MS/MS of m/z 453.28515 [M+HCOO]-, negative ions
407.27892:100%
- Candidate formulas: C24H40O5 (-1.5 ppm), C17H37FN6O4 (+2.2 ppm), C21H41FO6 (-4.3 ppm), C25H36N4O (-4.8 ppm); 15 CHNOPSFCl formulas within 5 ppm
- Molecular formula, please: C24H40O5
- Classification: Lipids and lipid-like molecules > Steroids and steroid derivatives > Bile acids, alcohols and derivatives
- Biosynthetic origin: Terpenoids; Steroids; Cholane steroids
- What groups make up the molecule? carboxylic acid, alcohol, steroid-type tetracycle
- Resolved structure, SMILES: CC(CCC(=O)O)C1CCC2C3C(O)CC4CC(O)CCC4(C)C3CC(O)C12C
- Identified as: cholic acid
- Reported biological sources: Homo sapiens, Caenorhabditis elegans
- Instrument: Orbitrap ID-X
- Which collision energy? NCE 15
